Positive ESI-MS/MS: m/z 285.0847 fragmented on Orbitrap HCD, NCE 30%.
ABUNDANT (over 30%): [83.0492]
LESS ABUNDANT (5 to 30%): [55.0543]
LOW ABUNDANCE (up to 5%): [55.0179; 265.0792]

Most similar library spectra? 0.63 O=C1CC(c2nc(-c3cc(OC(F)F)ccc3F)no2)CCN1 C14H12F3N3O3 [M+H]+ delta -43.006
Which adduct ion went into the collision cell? [M+H]+
Formula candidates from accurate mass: C13H11F3N2O2 (+0.6 ppm), C6H11F3N8S (-1.8 ppm), C11H16N4OS2 (+3.1 ppm), C16H10F2N2O (+4.6 ppm); 22 CHNOPSFCl formulas within 5 ppm
Which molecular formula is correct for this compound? C13H11F3N2O2
Can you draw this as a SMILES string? CC1CC1c1nc(-c2ccccc2OC(F)(F)F)no1
Name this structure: 5-(2-methylcyclopropyl)-3-[2-(trifluoromethoxy)phenyl]-1,2,4-oxadiazole
